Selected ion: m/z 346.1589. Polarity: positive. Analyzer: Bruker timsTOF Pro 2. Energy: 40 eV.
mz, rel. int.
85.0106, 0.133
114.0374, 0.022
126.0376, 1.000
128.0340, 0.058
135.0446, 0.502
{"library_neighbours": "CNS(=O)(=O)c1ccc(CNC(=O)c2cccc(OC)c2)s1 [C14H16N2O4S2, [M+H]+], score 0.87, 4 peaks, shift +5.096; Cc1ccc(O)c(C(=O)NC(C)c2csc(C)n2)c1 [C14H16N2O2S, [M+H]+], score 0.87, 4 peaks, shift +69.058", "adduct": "[M+H]+", "formula": "C18H23N3O2S", "diagnostic_ions": "135.0446 = methylenedioxybenzyl or methoxybenzoyl", "smiles": "COc1ccccc1C(=O)N1CCN(Cc2sc(C)nc2C)CC1"}
